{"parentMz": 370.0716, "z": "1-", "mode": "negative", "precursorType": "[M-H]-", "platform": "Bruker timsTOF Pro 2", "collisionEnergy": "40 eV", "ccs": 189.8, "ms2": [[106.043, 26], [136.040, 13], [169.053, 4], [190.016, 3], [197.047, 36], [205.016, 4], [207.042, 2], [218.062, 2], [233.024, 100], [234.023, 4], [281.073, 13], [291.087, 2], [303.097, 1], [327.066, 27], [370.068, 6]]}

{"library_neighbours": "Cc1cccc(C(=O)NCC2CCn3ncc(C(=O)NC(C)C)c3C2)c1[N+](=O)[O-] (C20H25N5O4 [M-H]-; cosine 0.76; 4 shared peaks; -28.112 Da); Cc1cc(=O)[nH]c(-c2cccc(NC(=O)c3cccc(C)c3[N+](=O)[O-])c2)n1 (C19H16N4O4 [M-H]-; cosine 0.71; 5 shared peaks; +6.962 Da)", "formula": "C17H14ClN5O3", "smiles": "Cc1nc(-c2ccc(NC(=O)c3cc([N+](=O)[O-])ccc3C)cc2Cl)n[nH]1", "name": "N-[3-chloro-4-(5-methyl-1H-1,2,4-triazol-3-yl)phenyl]-2-methyl-5-nitrobenzamide"}
